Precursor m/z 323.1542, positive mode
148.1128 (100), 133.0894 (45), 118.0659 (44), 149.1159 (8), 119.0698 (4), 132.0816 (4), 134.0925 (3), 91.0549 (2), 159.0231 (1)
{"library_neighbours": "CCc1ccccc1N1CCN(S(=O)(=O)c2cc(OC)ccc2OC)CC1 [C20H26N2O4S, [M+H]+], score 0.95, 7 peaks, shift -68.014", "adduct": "[M+H]+", "neutral_mass": "322.1463", "formula": "C15H22N4O2S", "fragments": "148.1128 C10H14N+, 133.0894 C9H11N+, 118.0659 C8H8N+", "groups": "aniline nitrogen, sulfonamide, benzene ring, imidazole", "smiles": "CN(C)c1ccccc1C(C)NS(=O)(=O)c1cn(C)c(C)n1", "instrument": "Bruker timsTOF Pro 2", "collision_energy": "40 eV", "ccs": "171.9"}
